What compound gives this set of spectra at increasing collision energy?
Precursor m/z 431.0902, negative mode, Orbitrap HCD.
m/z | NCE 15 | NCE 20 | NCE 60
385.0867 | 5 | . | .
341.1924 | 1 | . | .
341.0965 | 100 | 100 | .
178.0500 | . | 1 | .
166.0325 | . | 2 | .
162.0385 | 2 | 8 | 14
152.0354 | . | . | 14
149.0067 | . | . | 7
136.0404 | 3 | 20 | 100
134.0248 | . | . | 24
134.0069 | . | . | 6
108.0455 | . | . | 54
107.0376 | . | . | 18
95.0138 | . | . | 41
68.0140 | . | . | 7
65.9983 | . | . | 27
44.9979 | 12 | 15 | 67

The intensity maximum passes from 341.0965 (C18H17N2O3S-) at low energy to 136.0404 (C7H6NO2-) at high energy.
Adduct: [M+HCOO]-
Fragments: 341.0965 C18H17N2O3S-, 162.0385 C9H8NS-, 152.0354 C7H6NO3-, 136.0404 C7H6NO2-, 134.0248 C7H4NO2-, 108.0455 C6H6NO-, 107.0376 C6H5NO-, 65.9983 C3NO-
Formula: C19H18N2O5S
Smiles: O=C1OC(CNC(=O)c2ccccc2SC)CN1c1ccc2c(c1)OCO2
